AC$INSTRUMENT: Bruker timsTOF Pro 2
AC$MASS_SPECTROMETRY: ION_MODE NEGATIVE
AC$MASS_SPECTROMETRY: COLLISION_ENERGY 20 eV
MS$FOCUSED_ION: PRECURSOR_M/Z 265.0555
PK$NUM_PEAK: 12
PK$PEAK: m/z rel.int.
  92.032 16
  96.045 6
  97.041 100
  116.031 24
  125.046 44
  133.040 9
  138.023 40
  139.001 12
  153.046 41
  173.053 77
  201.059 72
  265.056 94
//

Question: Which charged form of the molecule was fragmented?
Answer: [M-H]-
Question: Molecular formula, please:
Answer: C8H9F3N4O3
Question: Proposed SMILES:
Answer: Cn1cc(C(=O)NC(CC(=O)O)C(F)(F)F)nn1
